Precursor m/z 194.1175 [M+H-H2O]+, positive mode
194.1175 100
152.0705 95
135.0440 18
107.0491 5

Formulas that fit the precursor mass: C11H17NO3 (-0.3 ppm), C9H19F2NS (+0.8 ppm), C6H18ClN5O (+3.8 ppm), C5H18N5O2P (+4.6 ppm)
Give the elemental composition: C11H17NO3
Which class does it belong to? Benzenoids > Phenols > Benzenediols
Predicted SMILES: CC(C)NCC(O)c1ccc(O)c(O)c1
What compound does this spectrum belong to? Isoproterenol
MS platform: Orbitrap ID-X
CE: NCE 20
